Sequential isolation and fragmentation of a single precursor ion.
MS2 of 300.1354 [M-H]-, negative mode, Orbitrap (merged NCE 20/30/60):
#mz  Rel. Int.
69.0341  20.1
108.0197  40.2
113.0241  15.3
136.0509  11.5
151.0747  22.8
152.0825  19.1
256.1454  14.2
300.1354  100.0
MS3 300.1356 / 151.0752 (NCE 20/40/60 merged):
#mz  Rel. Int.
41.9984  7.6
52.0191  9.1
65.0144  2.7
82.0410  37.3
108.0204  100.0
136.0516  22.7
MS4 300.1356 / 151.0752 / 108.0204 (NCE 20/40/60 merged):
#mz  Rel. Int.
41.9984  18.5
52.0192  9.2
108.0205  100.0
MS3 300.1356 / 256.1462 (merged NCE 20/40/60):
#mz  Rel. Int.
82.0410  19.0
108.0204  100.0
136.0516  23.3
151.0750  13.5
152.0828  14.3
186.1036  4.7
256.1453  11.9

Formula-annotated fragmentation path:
C16H18N3O3-, minus C9H9O2 gives C7H9N3O-, minus C3H7 gives C4H2N3O-
C16H18N3O3-, minus CO2 gives C15H18N3O-
Question: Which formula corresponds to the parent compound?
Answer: C16H19N3O3
Question: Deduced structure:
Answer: C(=O)(O)CCCC(=O)Nc1ccn(Cc2ccccc2C)n1
